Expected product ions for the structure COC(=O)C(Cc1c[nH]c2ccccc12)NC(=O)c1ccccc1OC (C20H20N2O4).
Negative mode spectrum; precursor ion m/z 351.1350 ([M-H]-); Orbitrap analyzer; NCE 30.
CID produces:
-----
[98.995,51]
[114.019,68] [C4H4NO3-]
[120.044,61] [C7H6NO-]
[158.023,280] [C9H4NO2-]
[175.026,263]
[176.034,33] [C9H6NO3-]
[190.049,1000] [C10H8NO3-]
[222.075,206] [C11H12NO4-]
-----
